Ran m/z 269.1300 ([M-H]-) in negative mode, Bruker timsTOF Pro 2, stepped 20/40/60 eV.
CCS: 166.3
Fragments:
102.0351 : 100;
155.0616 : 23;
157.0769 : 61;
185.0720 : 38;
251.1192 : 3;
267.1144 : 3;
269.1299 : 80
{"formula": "C16H18N2O2", "name": "N-[1-(3-cyanophenyl)cyclopropyl]-2-cyclobutyl-2-hydroxyacetamide", "smiles": "C1CC1(NC(=O)C(O)C1CCC1)c1cccc(C#N)c1"}
